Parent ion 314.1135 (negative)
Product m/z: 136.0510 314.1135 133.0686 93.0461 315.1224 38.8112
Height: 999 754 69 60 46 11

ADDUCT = [M-H]-
FORMULA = C16H17N3O4
FRAGMENTS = 136.0510 C6H6N3O-, 93.0461 C5H5N2-
SMILES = COc1ccc(C(CC(=O)O)NC(=O)c2cnc(C)cn2)cc1
NAME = 3-(4-methoxyphenyl)-3-[(5-methylpyrazin-2-yl)formamido]propanoic acid
INSTRUMENT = Bruker timsTOF Pro 2
COLLISION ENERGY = stepped 20/40/60 eV
CCS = 247.1
